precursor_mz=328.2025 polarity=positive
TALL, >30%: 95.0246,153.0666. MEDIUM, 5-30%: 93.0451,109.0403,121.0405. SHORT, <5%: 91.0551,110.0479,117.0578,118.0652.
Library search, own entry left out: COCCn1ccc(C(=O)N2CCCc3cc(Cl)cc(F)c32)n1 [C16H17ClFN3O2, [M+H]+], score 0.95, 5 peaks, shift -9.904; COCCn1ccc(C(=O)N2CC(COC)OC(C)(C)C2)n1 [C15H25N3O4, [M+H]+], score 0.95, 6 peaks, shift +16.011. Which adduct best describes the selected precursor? [M+H]+. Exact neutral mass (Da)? 327.1947. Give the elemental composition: C19H25N3O2. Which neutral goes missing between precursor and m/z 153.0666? C12H17N. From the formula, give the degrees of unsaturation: 9. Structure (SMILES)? COCCn1ccc(C(=O)N2CC(C(C)(C)C)c3ccccc32)n1. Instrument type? Bruker timsTOF Pro 2. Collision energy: 60 eV. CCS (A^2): 179.6.
